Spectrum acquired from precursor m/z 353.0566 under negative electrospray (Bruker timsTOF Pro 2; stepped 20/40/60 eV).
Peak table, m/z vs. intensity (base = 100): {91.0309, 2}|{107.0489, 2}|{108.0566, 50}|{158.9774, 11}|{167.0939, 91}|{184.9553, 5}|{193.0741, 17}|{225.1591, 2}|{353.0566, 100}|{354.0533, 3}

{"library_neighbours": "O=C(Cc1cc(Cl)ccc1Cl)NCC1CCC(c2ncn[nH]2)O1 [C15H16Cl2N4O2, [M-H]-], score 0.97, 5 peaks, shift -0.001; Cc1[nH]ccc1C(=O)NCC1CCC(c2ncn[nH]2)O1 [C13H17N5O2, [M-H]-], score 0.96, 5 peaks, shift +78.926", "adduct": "[M-H]-", "neutral_mass": "354.0650", "formula": "C15H16Cl2N4O2", "fragments": "184.9553 C8H3Cl2O-; 167.0939 C7H11N4O-; 158.9774 C7H5Cl2-; 108.0566 C5H6N3-", "smiles": "O=C(Cc1cccc(Cl)c1Cl)NCC1CCC(c2ncn[nH]2)O1"}
